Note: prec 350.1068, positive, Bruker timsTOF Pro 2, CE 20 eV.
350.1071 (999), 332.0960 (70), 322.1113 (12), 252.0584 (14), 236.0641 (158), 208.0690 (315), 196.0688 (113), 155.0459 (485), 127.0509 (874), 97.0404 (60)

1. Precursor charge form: [M+H]+
2. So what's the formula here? C15H13F2N5O3
3. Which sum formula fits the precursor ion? C15H14F2N5O3+
4. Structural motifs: amide, benzene ring, pyrazole, aryl fluoride
5. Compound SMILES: Cc1noc(COCC(=O)Nc2cc(-c3cccc(F)c3F)n[nH]2)n1
